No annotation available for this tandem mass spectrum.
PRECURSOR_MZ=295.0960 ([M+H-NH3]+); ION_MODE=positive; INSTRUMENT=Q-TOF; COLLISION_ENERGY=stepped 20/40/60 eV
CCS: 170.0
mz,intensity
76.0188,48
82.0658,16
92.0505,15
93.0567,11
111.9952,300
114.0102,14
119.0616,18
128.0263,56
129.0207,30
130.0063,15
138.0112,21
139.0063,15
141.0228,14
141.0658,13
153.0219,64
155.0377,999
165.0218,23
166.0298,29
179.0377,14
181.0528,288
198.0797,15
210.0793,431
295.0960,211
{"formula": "C13H18ClN5O2", "smiles": "NC(=O)NC(=O)CCN1CCN(c2cc(Cl)ccn2)CC1", "name": "{3-[4-(4-chloropyridin-2-yl)piperazin-1-yl]propanoyl}urea"}
